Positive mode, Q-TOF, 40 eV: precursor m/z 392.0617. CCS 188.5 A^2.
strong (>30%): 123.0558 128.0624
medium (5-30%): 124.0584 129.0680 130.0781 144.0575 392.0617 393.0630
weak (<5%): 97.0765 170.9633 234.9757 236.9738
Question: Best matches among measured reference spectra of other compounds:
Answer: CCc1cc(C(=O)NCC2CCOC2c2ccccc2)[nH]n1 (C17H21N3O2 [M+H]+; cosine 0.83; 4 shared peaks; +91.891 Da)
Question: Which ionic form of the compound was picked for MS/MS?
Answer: [M+H]+
Question: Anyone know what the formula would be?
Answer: C17H18BrN3O3
Question: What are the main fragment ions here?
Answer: 130.0781 C10H10+, 128.0624 C10H8+, 123.0558 C6H7N2O+
Question: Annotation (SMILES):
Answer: Cc1cc(C(=O)N2CC(C(=O)O)C(c3ccc(Br)cc3)C2)n(C)n1
